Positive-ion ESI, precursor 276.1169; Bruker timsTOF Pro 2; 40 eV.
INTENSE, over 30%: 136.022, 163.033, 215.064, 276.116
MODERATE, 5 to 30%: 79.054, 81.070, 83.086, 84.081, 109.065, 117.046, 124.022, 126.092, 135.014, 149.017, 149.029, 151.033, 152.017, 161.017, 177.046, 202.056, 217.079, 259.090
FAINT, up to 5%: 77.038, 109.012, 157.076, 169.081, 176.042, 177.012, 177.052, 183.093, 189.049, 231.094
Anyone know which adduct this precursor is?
[M+H]+
How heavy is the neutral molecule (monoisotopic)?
275.1092
What's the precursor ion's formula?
C14H18N3OS+
MS2 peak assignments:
215.064 C12H11N2S+; 163.033 C8H7N2S+; 151.033 C7H7N2S+; 136.022 C7H6NS+; 81.070 C6H9+
Peak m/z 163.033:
C8H7N2S+
To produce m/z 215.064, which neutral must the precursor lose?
C2H7NO
Substructure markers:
84.081 = tetrahydropyridinium (piperidine type)
Formula:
C14H17N3OS
Sum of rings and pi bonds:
8
What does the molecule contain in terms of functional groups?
amide, aniline nitrogen, benzene ring, piperidine
Canonical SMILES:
NC(=O)CC1CCN(c2snc3ccccc23)CC1
Any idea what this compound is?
2-[1-(2,1-benzothiazol-3-yl)piperidin-4-yl]acetamide
